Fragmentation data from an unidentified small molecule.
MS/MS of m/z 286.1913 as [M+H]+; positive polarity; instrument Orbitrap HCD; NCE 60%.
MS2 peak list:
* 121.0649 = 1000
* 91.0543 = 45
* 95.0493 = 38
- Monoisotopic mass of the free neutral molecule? 285.1841
- Give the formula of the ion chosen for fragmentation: C17H24N3O+
- Fragment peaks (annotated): 121.0649 C8H9O+; 95.0493 C6H7O+; 91.0543 C7H7+
- Label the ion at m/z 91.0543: C7H7+
- Neutral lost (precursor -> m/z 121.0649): C9H15N3
- Any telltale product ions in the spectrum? 121.0649 = methoxybenzyl, 91.0543 = benzyl/tropylium
- Molecular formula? C17H23N3O
- What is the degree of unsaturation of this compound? 8
- What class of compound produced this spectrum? Benzenoids > Benzene and substituted derivatives > Benzylamines
- Which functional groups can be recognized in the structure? methoxy; tertiary amine; benzene ring; pyridine
- Connectivity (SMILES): COc1ccc(CN(CCN(C)C)c2ccccn2)cc1
- State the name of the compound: Mepyramine
